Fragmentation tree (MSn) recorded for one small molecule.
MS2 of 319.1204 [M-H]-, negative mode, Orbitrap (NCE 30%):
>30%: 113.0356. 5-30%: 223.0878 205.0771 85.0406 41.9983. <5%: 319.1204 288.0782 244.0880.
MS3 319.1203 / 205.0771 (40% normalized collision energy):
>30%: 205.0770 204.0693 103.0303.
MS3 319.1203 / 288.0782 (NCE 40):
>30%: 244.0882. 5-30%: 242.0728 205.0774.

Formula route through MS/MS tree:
C18H15N4O2-, minus C4H6N2O2 gives C14H9N2-
C18H15N4O2-, minus CH5N gives C17H10N3O2-
Formula: C18H16N4O2
Smiles: CNC(=O)CNC(=O)c1cc(-c2ccccn2)nc2ccccc12
